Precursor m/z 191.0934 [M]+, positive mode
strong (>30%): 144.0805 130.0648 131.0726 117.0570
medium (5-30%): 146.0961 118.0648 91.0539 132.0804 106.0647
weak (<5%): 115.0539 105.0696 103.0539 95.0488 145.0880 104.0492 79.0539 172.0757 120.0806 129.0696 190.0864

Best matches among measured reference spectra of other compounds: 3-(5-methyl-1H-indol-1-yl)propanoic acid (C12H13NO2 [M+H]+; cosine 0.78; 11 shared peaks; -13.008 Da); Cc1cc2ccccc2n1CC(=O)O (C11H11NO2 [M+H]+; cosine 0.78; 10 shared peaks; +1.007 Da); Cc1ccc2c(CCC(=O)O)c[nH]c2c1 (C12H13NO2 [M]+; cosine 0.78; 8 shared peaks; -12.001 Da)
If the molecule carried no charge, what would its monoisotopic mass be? 191.0946
Which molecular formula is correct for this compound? C11H13NO2
Inferred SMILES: CN1CC(C(=O)O)Cc2ccccc21
MS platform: Orbitrap ID-X
Which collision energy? NCE 60%
